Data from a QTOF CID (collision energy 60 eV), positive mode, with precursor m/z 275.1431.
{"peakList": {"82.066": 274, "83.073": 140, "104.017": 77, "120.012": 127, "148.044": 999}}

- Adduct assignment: [M+H]+
- Mass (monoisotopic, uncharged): 274.1351
- What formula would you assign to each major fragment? 148.044 C5H10NO2S+, 120.012 C3H6NO2S+, 104.017 C3H6NOS+, 83.073 C5H9N+, 82.066 C5H8N+
- What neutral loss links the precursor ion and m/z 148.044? C7H13NO
- What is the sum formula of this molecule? C12H22N2O3S
- Resolved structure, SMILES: CN(C(=O)CN1CCS(=O)(=O)CC1)C1CC1(C)C
